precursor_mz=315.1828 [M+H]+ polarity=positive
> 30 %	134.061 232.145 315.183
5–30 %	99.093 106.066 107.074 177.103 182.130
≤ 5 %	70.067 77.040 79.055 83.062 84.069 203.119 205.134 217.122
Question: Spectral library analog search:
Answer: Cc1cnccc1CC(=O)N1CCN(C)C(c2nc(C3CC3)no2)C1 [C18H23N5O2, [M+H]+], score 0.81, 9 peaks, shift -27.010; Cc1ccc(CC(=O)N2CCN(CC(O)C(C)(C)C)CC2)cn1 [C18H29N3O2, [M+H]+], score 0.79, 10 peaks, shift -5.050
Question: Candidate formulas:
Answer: C16H27ClN2O2 (-1.9 ppm), C17H22N4O2 (+4.0 ppm), C17H30OS2 (+5.5 ppm), C13H28ClFN2O3 (-5.5 ppm), C14H26N4O2S (-6.8 ppm); 26 CHNOPSFCl formulas within 10 ppm
Question: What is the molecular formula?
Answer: C17H22N4O2
Question: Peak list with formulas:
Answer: 232.145 C13H18N3O+, 203.119 C12H15N2O+, 182.130 C9H16N3O+, 177.103 C10H13N2O+, 134.061 C8H8NO+, 107.074 C7H9N+, 106.066 C7H8N+, 99.093 C5H11N2+
Question: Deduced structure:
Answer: Cc1ccc(CC(=O)N2CCN(Cc3cc(C)on3)CC2)cn1
Question: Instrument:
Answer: Bruker timsTOF Pro 2
Question: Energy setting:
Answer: 20/40/60 eV combined
Question: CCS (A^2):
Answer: 170.9
